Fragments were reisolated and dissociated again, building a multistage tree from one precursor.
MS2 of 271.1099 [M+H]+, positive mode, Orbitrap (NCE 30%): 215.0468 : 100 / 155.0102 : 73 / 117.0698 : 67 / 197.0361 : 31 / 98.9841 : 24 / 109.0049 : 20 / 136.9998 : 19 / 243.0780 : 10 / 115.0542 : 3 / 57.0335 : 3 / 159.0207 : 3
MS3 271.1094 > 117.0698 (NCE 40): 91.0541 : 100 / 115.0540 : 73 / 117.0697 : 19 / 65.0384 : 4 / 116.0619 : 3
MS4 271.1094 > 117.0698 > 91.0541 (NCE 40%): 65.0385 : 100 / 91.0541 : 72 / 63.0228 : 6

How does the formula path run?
C13H20O4P+ -(C4H11O4P)-> C9H9+ -(C2H2)-> C7H7+
Question: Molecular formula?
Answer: C13H19O4P
Question: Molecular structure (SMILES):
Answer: O(CC)P(=O)(OCC)C(C)C(=O)c1ccccc1
